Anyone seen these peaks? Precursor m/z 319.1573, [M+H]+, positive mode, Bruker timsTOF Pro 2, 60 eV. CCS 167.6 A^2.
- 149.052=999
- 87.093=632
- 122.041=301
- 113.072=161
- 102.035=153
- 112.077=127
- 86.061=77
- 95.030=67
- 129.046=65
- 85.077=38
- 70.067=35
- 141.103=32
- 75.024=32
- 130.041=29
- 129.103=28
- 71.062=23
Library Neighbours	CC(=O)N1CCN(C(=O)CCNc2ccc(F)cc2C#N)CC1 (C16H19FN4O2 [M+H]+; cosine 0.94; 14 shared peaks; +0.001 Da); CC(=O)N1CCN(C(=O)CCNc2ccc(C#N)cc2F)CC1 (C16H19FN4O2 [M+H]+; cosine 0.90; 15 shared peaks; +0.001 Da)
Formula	C16H19FN4O2
Precursor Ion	C16H20FN4O2+
Groups	amide; aniline nitrogen; nitrile; benzene ring; piperazine; aryl fluoride
Smiles	C(CNc1cccc(F)c1C#N)C(=O)N1CCN(C(C)=O)CC1
